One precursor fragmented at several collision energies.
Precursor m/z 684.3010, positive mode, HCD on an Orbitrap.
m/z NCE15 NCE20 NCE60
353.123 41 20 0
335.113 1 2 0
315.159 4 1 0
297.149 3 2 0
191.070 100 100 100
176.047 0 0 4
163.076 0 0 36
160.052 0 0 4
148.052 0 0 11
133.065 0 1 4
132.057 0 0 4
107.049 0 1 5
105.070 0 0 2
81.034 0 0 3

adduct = [M+NH4]+
fragments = 353.123 C17H21O8+; 191.070 C11H11O3+; 163.076 C10H11O2+; 148.052 C9H8O2+
formula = C36H42O12
class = Diarylheptanoids / Linear diarylheptanoids
smiles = COc1ccc(C=CC(=O)OCC2OC(OC(CCc3ccc(O)cc3)CC(=O)CCc3ccc(O)cc3)C(O)C(O)C2O)cc1OC
